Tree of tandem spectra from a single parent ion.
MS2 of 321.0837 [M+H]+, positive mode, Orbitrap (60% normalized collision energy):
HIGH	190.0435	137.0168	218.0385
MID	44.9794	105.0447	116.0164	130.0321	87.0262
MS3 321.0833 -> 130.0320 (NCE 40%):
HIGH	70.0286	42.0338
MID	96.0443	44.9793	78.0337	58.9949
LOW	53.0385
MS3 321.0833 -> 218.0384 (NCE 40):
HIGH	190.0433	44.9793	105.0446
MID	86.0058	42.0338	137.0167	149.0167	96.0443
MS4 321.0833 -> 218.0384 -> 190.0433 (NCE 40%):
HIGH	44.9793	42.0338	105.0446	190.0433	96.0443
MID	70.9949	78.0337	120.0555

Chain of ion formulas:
C14H17N4OS2+ -(C9H9N3S)-> C5H8NOS+
C14H17N4OS2+ -(C4H9NS)-> C10H8N3OS+ -(CO)-> C9H8N3S+
{"formula": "C14H16N4OS2", "smiles": "Cc1nc(Nc2ccccn2)sc1C(=O)N1CCSCC1", "name": "N-[4-METHYL-5-(THIOMORPHOLINE-4-CARBONYL)-1,3-THIAZOL-2-YL]PYRIDIN-2-AMINE"}
